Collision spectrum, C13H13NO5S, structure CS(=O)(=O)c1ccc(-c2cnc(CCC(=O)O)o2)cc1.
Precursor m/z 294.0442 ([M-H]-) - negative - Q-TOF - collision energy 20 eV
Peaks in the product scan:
mz,intensity,formula
143.0376,5,
155.0162,3,C7H7O2S-
180.0123,3,C8H6NO2S-
222.0229,100,C10H8NO3S-
250.0556,19,C12H12NO3S-
294.0451,32,C13H12NO5S-
